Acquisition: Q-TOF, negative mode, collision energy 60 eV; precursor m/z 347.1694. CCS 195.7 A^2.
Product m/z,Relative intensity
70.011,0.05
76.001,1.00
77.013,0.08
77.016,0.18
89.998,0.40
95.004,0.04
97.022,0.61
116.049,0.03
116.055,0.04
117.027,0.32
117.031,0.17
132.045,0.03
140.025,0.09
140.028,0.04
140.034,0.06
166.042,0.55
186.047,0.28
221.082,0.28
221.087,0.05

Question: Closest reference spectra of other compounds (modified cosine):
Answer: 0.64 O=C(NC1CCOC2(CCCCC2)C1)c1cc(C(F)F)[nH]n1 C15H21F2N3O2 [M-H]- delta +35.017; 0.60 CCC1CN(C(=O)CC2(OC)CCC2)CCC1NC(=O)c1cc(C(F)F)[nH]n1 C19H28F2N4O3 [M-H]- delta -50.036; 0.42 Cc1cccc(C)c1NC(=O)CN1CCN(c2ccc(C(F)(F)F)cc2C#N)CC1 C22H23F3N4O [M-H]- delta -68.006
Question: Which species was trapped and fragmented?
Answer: [M-H]-
Question: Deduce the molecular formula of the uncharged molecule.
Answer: C18H22F2N4O
Question: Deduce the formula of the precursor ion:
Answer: C18H21F2N4O-
Question: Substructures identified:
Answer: amide, tertiary amine, benzene ring, piperidine, pyrazole
Question: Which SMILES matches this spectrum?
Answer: Cc1ccccc1CN1CCC(NC(=O)c2cc(C(F)F)[nH]n2)CC1
